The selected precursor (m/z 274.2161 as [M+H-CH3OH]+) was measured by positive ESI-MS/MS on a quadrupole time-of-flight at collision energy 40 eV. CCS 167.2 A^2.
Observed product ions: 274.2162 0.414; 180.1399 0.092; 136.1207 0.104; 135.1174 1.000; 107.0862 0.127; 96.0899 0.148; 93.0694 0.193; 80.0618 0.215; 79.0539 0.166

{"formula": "C19H31NO2", "rdbe": "5", "groups": "amide, methoxy", "smiles": "COCCC1(CNC(=O)C23CC4CC(CC(C4)C2)C3)CCC1", "name": "N-{[1-(2-methoxyethyl)cyclobutyl]methyl}adamantane-1-carboxamide"}
